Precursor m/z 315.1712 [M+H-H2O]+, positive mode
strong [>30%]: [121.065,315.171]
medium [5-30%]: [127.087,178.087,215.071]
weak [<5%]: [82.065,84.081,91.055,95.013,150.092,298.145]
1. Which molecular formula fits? C18H24N2O4
2. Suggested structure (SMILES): O=C(C1COCCO1)N1CCN(Cc2ccc3c(c2)CCO3)CC1
3. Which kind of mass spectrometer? Bruker timsTOF Pro 2
4. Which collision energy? 20 eV
5. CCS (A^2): 175.4
